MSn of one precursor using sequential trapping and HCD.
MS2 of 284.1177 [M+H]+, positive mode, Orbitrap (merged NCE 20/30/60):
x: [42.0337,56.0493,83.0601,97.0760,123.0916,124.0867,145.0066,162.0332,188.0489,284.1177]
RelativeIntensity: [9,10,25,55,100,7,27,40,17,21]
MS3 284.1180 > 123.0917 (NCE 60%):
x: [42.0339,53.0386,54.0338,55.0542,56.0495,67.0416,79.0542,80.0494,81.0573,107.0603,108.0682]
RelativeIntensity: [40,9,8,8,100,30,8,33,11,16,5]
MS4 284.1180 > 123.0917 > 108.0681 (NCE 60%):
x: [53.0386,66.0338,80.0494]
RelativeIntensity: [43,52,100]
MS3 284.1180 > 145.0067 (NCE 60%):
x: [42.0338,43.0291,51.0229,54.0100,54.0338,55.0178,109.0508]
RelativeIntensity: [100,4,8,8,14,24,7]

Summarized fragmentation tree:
C11H18N5O2S+ -(C4H7N3O2S)-> C7H11N2+ -(CH3)-> C6H8N2+
C11H18N5O2S+ -(C7H13N3)-> C4H5N2O2S+
What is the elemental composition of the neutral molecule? C11H17N5O2S. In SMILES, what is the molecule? Cc1c(C(C)NS(=O)(=O)c2cnn(C)c2)cnn1C. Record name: N-[1-(1,5-dimethyl-1H-pyrazol-4-yl)ethyl]-1-methyl-1H-pyrazole-4-sulfonamide.
